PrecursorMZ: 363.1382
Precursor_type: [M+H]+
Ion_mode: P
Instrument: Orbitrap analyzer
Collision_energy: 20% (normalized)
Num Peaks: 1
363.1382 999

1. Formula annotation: C18H20ClFN4O
2. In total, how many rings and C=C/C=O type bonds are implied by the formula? 10
